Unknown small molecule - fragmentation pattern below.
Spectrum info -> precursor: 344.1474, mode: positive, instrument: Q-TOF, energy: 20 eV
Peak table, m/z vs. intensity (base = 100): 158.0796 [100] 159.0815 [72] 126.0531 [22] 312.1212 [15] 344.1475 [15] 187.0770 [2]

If [M+H]+ is correct, the neutral compound is 344.1474 - 1.0073 = 343.1401 Da.
Accurate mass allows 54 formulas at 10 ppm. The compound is C17H20F3NO3 (+1.7 ppm, 7 rings plus double bonds).
Diagnostic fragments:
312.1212 C16H17F3NO2+, loss of methanol (CH4O)
158.0796 C5H11F3NO+, loss of C12H10O2
126.0531 C4H7F3N+, loss of C13H14O3
Structural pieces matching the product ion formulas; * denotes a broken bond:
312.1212 *CC(C)(NC(=O)Cc1coc2cc(C)c(C)cc12)C(F)(F)F
158.0796 *NC(C)(COC)C(F)(F)F
126.0531 *CC(C)(N*)C(F)(F)F
Formula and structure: C17H20F3NO3; COCC(C)(NC(=O)Cc1coc2cc(C)c(C)cc12)C(F)(F)F
